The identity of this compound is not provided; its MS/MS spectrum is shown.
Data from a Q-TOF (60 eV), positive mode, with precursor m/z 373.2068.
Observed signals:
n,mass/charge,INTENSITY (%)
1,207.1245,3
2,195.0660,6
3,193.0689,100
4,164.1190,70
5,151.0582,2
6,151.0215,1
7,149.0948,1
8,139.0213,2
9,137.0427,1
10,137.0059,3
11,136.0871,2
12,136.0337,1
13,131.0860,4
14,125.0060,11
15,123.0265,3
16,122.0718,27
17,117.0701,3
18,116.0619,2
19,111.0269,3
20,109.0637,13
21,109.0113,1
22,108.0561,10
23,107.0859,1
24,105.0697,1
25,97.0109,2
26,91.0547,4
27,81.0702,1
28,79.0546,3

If [M+H]+ is correct, the neutral compound is 373.2068 - 1.0073 = 372.1995 Da.
Formula: C20H28N4OS, +3.1 ppm, RDBE 9 (one of 59 candidates at 10 ppm).
Subformula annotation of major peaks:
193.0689 C11H13OS+, loss of C9H16N4
164.1190 C9H14N3+, loss of C11H15NOS
137.0059 C7H5OS+, loss of C13H24N4
125.0060 C6H5OS+, loss of C14H24N4
123.0265 C7H7S+, loss of C13H22N4O
122.0718 C6H8N3+, loss of C14H21NOS
108.0561 C5H6N3+, loss of C15H23NOS
It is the C20H28N4OS compound drawn as O=C(NCCc1nnc2n1CCCCC2)c1cc2c(s1)CCCCCC2.
